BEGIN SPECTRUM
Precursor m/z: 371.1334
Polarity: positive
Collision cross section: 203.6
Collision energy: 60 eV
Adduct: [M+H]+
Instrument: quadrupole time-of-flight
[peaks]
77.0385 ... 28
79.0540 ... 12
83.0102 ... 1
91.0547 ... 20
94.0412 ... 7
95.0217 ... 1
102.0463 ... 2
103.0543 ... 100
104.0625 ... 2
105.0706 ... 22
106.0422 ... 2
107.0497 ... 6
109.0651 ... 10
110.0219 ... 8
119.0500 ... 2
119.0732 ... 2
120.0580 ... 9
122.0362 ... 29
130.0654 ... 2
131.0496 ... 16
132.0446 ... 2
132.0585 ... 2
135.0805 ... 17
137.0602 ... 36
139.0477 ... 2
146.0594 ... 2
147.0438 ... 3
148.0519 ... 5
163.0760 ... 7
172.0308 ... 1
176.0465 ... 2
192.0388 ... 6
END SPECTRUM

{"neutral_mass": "370.1253", "precursor_ion": "C16H18F3N4O3+", "fragments": "137.0602 C8H9O2+; 103.0543 C8H7+; 77.0385 C6H5+", "diagnostic_ions": "91.0547 = benzyl/tropylium, 77.0385 = phenyl", "formula": "C16H17F3N4O3", "rdbe": "9", "groups": "methoxy, urea, benzene ring, pyrazole, trifluoromethyl", "smiles": "COc1cccc2c1OCC(NC(=O)Nc1cnn(CC(F)(F)F)c1)C2"}
